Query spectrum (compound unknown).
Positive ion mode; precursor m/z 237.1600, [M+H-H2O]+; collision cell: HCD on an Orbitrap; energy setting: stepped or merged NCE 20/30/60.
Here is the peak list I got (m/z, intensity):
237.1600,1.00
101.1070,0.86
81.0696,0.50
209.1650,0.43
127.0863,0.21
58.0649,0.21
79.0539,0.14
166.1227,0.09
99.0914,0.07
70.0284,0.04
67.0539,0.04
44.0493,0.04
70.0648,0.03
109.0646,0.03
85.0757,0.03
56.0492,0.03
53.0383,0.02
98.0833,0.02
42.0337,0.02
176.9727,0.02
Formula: C13H22N2O3
Canonical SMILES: CN1CCN(C(=O)CC2(C(=O)O)CCCC2)CC1
